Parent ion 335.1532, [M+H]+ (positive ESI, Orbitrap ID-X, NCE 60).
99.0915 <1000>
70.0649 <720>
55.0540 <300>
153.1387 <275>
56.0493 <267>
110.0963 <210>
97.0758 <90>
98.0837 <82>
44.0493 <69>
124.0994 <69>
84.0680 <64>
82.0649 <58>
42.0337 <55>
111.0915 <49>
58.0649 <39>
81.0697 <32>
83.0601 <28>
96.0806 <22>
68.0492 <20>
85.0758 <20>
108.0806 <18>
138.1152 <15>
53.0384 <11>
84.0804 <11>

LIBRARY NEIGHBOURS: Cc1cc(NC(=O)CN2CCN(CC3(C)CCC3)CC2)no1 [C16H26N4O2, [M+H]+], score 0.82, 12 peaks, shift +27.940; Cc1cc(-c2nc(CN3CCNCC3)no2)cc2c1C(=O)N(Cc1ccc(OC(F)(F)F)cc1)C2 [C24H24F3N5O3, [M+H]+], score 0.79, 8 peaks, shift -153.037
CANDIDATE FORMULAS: C16H22N4O2S (-1.3 ppm), C15H26O6S (+2.7 ppm), C24H18N2 (-3.2 ppm), C18H23ClN2O2 (+3.3 ppm), C17H23N2O3P (+3.9 ppm); 26 CHNOPSFCl formulas within 5 ppm
FORMULA: C16H22N4O2S
GROUPS: tertiary amine; aniline nitrogen; sulfonamide; benzene ring; piperazine
SMILES: O=S1(=O)N=C(CN2CCN(CC3CC3)CC2)Nc2ccccc21
